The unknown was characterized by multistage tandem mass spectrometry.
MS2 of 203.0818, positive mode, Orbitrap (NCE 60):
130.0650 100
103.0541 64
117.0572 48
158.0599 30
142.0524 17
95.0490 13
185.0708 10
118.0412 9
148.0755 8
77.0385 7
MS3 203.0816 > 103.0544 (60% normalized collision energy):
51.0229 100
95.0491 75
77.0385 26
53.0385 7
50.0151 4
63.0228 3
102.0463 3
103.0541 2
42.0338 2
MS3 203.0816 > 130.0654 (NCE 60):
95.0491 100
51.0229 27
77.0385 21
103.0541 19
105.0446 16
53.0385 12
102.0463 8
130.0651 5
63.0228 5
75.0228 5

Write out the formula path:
C11H11N2O2+ -(C3H4N2O2)-> C8H7+
{"adduct": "[M+H]+", "formula": "C11H10N2O2", "smiles": "Cc1ccc(-n2ccnc2)c(C(=O)O)c1", "name": "2-(1H-imidazol-1-yl)-5-methylbenzoic acid"}
